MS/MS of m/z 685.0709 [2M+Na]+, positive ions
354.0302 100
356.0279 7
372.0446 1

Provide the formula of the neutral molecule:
C12H12Cl2FN5O
Which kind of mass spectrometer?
Bruker timsTOF Pro 2
Which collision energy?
20 eV
Collision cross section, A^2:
231.9
